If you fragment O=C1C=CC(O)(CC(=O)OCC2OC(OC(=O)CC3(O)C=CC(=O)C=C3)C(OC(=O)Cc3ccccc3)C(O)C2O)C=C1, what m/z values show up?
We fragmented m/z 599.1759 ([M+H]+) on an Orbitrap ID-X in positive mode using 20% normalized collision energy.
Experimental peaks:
(85.0284 21) <C4H5O2+>|(91.0543 85) <C7H7+>|(109.0285 19) <C6H5O2+>
(123.0441 20) <C7H7O2+>|(127.0390 100) <C6H7O3+>|(145.0497 23) <C6H9O4+>
(151.0391 28) <C8H7O3+>|(187.0604 51) <C8H11O5+>|(263.0915 23) <C14H15O5+>
(281.1023 22) <C14H17O6+>|(305.1024 63) <C16H17O6+>|(311.0893 34)
